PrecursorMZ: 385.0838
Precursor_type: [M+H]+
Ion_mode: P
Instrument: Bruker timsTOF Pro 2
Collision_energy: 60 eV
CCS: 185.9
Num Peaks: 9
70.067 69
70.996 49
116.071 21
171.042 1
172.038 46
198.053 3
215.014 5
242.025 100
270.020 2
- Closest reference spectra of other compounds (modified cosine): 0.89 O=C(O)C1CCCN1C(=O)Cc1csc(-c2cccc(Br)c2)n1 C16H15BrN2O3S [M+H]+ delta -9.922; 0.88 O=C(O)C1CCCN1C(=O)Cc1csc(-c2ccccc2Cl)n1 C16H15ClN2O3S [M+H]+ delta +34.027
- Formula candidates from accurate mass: C17H15F3N2O3S (+2.5 ppm), C8H20F3N6O2PS2 (-3.6 ppm), C11H16Cl2F2N8O (-7.0 ppm), C16H21N2O3PS2 (+8.9 ppm); 198 CHNOPSFCl formulas within 10 ppm
- Neutral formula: C17H15F3N2O3S
- To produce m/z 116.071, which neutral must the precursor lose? C12H6F3NOS
- Anyone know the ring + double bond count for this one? 10
- 2D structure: O=C(O)C1CCCN1C(=O)Cc1csc(-c2cccc(C(F)(F)F)c2)n1
